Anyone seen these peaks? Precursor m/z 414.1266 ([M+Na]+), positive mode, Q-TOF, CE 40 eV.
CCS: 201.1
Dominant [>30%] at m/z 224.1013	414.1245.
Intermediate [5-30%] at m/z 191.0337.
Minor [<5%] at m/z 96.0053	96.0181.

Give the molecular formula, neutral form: C19H22FN3O3S. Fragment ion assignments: 224.1013 C8H15N3NaO3+, 191.0337 C11H8FS+. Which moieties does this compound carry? amide, tertiary amine, benzene ring, pyrrolidine, thiophene, aryl fluoride. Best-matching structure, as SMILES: NC(=O)COC1CCN(CC(=O)NC(c2ccc(F)cc2)c2cccs2)C1.
